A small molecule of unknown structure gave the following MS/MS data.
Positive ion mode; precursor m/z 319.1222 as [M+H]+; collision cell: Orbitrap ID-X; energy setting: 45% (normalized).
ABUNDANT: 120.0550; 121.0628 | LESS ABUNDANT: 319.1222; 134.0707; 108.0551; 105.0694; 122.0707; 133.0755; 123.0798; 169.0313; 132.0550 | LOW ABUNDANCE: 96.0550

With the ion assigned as [M+H]+, the free molecule has mass 319.1222 - 1.0073 = 318.1149.
29 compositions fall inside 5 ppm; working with C15H18N4O2S (-0.4 ppm; RDBE 9).
MS2 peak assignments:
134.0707 C7H8N3+, loss of C8H11NO2S
121.0628 C6H7N3+, loss of C9H12NO2S
120.0550 C6H6N3+, loss of C9H13NO2S
108.0551 C5H6N3+, loss of C10H13NO2S
105.0694 C8H9+, loss of C7H10N4O2S
Annotation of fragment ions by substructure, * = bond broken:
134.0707 *CC(C*)Nc1ncccn1
108.0551 *C(*)Nc1ncccn1
105.0694 *c1cc(C)ccc1C
Formula C15H18N4O2S - structure Cc1ccc(C)c(S(=O)(=O)N2CC(Nc3ncccn3)C2)c1.
